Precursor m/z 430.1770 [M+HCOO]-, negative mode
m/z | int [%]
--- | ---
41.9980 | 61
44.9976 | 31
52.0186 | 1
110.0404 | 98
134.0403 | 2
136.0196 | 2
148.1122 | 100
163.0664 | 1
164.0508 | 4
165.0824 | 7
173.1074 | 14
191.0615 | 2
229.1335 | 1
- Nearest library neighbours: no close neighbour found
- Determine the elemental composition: C21H24FN3O3
- Annotate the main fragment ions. 148.1122 C10H14N-, 110.0404 C6H5FN-, 41.9980 CNO-
- Any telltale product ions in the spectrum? 41.9980 = cyanate
- DBE: 11
- Annotated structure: CC(C)(C)c1ccc(NC(=O)NCC2CN(c3ccc(F)cc3)C(=O)O2)cc1
- Instrument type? Orbitrap ID-X
- Energy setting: NCE 60%
